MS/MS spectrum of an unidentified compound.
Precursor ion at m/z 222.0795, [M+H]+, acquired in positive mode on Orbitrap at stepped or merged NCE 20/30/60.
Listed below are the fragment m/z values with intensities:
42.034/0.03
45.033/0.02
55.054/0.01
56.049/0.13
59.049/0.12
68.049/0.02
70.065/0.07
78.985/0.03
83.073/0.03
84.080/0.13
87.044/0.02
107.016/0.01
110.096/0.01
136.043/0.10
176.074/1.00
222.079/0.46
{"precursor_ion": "C8H16NO4S+", "fragments": "176.074 C7H14NO2S+, 136.043 C4H10NO2S+, 84.080 C5H10N+, 59.049 C3H7O+, 56.049 C3H6N+", "neutral_losses": "CH2O2 (formic acid (or H2O + CO)) to 176.074", "formula": "C8H15NO4S", "rdbe": "2", "smiles": "CC(C)(C(=O)O)N1CCS(=O)(=O)CC1"}
